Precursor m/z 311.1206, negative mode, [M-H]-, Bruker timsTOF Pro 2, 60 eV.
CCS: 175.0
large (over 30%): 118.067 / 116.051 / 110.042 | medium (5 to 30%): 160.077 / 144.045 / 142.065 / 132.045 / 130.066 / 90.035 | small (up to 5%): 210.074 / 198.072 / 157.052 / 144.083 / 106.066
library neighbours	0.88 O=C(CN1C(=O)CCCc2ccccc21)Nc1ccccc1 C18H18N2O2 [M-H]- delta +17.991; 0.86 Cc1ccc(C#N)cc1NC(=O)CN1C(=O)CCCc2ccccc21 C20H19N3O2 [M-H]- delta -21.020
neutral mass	312.1274
formula	C18H17FN2O2
fragments	160.077 C10H10NO-, 144.045 C9H6NO-, 142.065 C10H8N-, 132.045 C8H6NO-, 118.067 C8H8N-, 116.051 C8H6N-, 110.042 C6H5FN-, 90.035 C6H4N-
smiles	O=C(CN1C(=O)CCCc2ccccc21)Nc1cccc(F)c1
